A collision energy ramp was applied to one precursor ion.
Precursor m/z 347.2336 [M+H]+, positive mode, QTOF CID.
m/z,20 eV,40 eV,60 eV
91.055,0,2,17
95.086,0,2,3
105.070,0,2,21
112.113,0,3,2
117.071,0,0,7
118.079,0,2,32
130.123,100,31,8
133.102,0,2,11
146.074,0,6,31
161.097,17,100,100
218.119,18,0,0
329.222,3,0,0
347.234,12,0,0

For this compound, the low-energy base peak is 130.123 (C7H16NO+) and the high-energy base peak is 161.097 (C11H13O+).
Fragmentation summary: 218.119 C13H16NO2+; 161.097 C11H13O+; 146.074 C10H10O+; 133.102 C10H13+; 130.123 C7H16NO+; 118.079 C9H10+; 91.055 C7H7+. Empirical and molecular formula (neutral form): C20H30N2O3. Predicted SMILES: CCC1C(CO)CCN1C(=O)CNC(=O)c1ccc(C(C)(C)C)cc1.
